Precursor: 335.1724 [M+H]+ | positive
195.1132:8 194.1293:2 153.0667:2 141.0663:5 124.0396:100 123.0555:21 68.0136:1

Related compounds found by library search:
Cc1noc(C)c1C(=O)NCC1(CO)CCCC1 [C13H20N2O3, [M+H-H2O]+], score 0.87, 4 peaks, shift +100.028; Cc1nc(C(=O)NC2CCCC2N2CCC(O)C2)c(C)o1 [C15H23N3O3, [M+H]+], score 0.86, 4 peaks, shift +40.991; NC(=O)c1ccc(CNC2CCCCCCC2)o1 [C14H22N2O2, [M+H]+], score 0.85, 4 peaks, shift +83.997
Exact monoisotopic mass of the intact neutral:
334.1641
Formula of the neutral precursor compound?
C16H22N4O4
Major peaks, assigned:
195.1132 C10H15N2O2+, 124.0396 C6H6NO2+, 123.0555 C6H7N2O+
Functional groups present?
amide
Proposed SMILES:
CCc1ocnc1C(=O)NCC(CC)NC(=O)c1ncoc1CC
Instrument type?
Bruker timsTOF Pro 2
Which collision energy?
40 eV
CCS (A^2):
181.1
